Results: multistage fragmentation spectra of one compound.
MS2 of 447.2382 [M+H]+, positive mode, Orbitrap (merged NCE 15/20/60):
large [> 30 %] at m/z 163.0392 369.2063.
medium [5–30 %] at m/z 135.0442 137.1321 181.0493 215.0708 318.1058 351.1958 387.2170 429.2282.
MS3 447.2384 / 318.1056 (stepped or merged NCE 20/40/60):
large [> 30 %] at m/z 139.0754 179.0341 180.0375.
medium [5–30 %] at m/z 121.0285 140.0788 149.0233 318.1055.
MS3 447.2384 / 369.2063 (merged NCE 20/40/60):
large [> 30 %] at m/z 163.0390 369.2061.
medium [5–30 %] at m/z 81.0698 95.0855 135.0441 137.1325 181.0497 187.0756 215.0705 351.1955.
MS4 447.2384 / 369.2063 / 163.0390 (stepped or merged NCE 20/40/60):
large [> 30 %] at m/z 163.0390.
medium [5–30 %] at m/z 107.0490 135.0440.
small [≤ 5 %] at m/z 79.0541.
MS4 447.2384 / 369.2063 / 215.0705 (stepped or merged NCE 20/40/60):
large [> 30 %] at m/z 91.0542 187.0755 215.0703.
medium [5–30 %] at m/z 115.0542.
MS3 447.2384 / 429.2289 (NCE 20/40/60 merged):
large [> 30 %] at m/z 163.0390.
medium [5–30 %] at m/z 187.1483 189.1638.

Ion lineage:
C25H35O7+, minus C2H6O3 gives C23H29O4+, minus C14H22O gives C9H7O3+
C25H35O7+, minus C2H6O3 gives C23H29O4+, minus C10H18O gives C13H11O3+
C25H35O7+, minus H2O gives C25H33O6+
FORMULA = C25H34O7
SMILES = CC(=O)OC1C(O)CC2(C)C(CCC(C)C23Cc2c(O)cc(CO)c(C=O)c2O3)C1(C)C
MAIN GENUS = Stachybotrys
